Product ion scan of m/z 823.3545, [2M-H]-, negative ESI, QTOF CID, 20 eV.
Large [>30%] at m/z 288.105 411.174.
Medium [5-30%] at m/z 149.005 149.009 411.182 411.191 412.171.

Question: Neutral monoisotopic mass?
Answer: 412.1821
Question: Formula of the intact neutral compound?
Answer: C23H28N2O3S
Question: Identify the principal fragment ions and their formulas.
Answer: 149.005 C8H5OS-
Question: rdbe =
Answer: 11
Question: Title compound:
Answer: 2-({[(cyclohexylmethyl)carbamoyl]methyl}sulfanyl)-N-(3-methoxyphenyl)benzamide
Question: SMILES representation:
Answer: COc1cccc(NC(=O)c2ccccc2SCC(=O)NCC2CCCCC2)c1
